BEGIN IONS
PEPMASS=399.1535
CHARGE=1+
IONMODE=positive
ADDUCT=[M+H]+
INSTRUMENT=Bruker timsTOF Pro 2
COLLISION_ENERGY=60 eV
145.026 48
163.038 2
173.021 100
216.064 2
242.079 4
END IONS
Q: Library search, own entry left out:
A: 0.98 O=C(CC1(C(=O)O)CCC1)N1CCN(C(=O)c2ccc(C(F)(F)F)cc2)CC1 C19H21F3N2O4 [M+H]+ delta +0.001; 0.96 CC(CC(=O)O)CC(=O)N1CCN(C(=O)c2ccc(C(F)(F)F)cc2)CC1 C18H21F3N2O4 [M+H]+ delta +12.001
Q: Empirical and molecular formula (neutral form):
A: C19H21F3N2O4
Q: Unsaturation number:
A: 9
Q: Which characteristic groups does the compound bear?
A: carboxylic acid, amide, benzene ring, piperazine, trifluoromethyl
Q: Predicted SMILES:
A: O=C(CC1(C(=O)O)CCC1)N1CCN(C(=O)c2cccc(C(F)(F)F)c2)CC1
